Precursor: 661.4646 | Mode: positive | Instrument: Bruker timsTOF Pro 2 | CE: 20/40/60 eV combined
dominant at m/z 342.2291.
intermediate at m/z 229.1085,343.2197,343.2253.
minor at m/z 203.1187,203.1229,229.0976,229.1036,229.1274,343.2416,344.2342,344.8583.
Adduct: [2M+Na]+
Formula: C17H29N5O
Fragments: 229.1085 C12H13N4O+
Groups: urea
Smiles: CCC1(CNC(=O)NC(c2nnc3n2CCC3)C(C)C)CCC1
